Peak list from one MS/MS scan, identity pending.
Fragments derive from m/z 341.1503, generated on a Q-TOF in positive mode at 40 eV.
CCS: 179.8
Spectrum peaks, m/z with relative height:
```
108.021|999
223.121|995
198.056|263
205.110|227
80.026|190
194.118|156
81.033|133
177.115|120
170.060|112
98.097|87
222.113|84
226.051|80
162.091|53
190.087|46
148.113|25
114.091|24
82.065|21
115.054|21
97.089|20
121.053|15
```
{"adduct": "[M+H]+", "neutral_mass": "340.1423", "precursor_ion": "C19H21N2O4+", "fragments": "205.110 C12H15NO2+, 198.056 C12H8NO2+, 194.118 C11H16NO2+, 177.115 C11H15NO+, 170.060 C11H8NO+, 108.021 C6H4O2+, 81.033 C5H5O+, 80.026 C5H4O+", "formula": "C19H20N2O4", "rdbe": "11", "groups": "amide, alcohol, nitrile, benzene ring, pyrrolidine, furan", "smiles": "CC1(C)CN(C(=O)c2ccc(COc3ccccc3C#N)o2)CC1O", "name": "2-{[5-(4-hydroxy-3,3-dimethylpyrrolidine-1-carbonyl)furan-2-yl]methoxy}benzonitrile"}
